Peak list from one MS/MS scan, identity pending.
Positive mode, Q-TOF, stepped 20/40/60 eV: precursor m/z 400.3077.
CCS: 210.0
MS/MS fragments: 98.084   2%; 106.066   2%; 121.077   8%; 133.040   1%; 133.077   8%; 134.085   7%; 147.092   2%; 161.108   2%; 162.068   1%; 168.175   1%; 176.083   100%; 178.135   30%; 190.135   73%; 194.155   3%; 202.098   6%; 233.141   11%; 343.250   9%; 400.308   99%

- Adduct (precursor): [M+H]+
- Determine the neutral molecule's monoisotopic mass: 399.2998
- Composition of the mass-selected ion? C23H38N5O+
- What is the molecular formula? C23H37N5O
- In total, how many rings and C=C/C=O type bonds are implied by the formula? 8
- Groups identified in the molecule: tertiary amine, aniline nitrogen, urea, pyridine, piperazine
- Annotation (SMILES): CN1CCN(c2ccc(CNC(=O)N3CCCC4(CCCCC4)CC3)cn2)CC1
- Annotated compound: N-{[6-(4-methylpiperazin-1-yl)pyridin-3-yl]methyl}-9-azaspiro[5.6]dodecane-9-carboxamide
